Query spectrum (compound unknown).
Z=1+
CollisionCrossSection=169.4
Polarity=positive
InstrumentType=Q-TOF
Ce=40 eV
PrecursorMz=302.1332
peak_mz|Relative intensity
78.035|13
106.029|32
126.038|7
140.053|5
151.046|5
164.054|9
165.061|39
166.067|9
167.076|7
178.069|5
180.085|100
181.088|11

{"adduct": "[M+H]+", "formula": "C16H19N3OS", "smiles": "Cc1nc(C2CCCN(C(=O)c3ccncc3)C2)sc1C", "name": "4-[3-(4,5-dimethyl-1,3-thiazol-2-yl)piperidine-1-carbonyl]pyridine"}
